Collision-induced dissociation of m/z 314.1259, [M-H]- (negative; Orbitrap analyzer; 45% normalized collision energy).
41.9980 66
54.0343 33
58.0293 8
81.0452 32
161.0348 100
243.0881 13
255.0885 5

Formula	C15H17N5O3
Fragments	243.0881 C12H11N4O2-, 81.0452 C4H5N2-, 58.0293 C2H4NO-, 54.0343 C3H4N-, 41.9980 CNO-
Rdbe	10
Smiles	Cn1nccc1C(=O)Nc1ccc(C(=O)NCCC(N)=O)cc1
